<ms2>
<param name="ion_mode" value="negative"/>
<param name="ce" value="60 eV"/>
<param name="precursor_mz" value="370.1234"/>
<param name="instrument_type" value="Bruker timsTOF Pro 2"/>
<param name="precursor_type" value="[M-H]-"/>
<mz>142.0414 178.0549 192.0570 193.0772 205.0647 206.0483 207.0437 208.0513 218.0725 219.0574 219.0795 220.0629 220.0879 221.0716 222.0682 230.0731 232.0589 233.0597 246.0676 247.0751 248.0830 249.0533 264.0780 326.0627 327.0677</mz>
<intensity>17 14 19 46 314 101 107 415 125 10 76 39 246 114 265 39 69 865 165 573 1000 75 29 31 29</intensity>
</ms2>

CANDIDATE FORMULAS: C14H24F2NO6P (-0.7 ppm), C19H21N3O3S (+0.8 ppm), C24H21NOS (-10.0 ppm); 93 CHNOPSFCl formulas within 10 ppm
FORMULA: C19H21N3O3S
SMILES: Cc1cc(Nc2ncnc3ccc(S(C)(=O)=O)cc23)ccc1OC(C)C
